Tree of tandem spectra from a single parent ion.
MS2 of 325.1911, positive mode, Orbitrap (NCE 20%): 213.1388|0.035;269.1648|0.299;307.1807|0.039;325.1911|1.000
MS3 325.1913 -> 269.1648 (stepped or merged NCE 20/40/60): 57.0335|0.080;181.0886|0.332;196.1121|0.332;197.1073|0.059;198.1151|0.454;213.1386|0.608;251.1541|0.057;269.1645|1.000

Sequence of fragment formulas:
C20H25N2O2+ -(C3H4O)-> C17H21N2O+
What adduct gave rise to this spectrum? [M+H]+. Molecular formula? C20H24N2O2. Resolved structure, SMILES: CCC(=O)Nc1ccc(-c2ccc(NC(=O)CC)c(C)c2)cc1C.
